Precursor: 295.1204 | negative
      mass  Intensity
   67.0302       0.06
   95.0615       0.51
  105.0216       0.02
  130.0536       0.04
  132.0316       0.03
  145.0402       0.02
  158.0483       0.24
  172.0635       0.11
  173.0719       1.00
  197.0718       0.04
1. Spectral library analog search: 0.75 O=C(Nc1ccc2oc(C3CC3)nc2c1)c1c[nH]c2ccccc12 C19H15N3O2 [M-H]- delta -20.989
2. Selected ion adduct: [M-H]-
3. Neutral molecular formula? C16H16N4O2
4. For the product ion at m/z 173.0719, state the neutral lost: C6H6N2O
5. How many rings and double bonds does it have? 11
6. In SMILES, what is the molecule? CCn1cc(C(=O)Nc2ccc3nc(C4CC4)oc3c2)cn1
7. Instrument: Bruker timsTOF Pro 2
8. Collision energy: 40 eV
9. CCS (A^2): 180.8
